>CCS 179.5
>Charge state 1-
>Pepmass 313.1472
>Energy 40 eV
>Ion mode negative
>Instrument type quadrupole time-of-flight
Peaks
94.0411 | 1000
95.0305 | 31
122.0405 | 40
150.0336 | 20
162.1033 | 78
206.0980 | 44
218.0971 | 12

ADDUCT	[M-H]-
FORMULA	C17H19FN4O
GROUPS	amide; benzene ring; piperidine; aryl fluoride
SMILES	O=C(NCc1cccc(F)c1)C1CCN(c2cnccn2)CC1
NAME	N-[(3-fluorophenyl)methyl]-1-(pyrazin-2-yl)piperidine-4-carboxamide
